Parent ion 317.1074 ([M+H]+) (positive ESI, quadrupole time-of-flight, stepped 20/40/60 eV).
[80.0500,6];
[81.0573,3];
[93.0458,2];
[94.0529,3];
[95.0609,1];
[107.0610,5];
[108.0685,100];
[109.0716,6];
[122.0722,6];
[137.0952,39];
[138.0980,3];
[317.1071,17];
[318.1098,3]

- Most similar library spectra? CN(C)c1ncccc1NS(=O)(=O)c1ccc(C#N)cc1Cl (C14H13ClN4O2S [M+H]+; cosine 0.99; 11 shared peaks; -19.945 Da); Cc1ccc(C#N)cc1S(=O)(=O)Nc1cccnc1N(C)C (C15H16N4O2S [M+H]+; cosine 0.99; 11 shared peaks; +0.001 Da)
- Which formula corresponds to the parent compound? C15H16N4O2S
- Which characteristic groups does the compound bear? nitrile; sulfonamide; benzene ring; pyridine
- Top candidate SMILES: CN(C)c1ncccc1NS(=O)(=O)c1ccc(CC#N)cc1
